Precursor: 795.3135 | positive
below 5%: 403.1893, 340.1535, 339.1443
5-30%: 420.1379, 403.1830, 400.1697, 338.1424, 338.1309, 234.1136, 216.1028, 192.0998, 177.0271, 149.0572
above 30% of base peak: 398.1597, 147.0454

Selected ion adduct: [2M+H]+
If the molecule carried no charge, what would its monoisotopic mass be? 397.1525
Which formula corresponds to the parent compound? C22H23NO6
Give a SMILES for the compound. COc1cc2c(cc1OC)C(CC(=O)O)N(C(=O)c1ccc3c(c1)CCO3)CC2
What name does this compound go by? 2-[2-(2,3-dihydro-1-benzofuran-5-carbonyl)-6,7-dimethoxy-1,2,3,4-tetrahydroisoquinolin-1-yl]acetic acid
Which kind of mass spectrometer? Bruker timsTOF Pro 2
Which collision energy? stepped 20/40/60 eV
CCS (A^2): 278.0
